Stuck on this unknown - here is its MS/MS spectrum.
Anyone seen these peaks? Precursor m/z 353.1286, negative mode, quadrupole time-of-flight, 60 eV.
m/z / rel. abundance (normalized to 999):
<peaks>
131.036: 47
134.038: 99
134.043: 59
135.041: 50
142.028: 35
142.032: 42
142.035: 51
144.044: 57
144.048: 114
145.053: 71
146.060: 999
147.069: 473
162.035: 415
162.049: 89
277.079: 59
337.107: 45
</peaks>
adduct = [M-H]-
formula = C20H19FN2O3
smiles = C1(C(=O)N2CCCc3cc(OC)ccc32)CC(=O)Nc2cc(F)ccc21
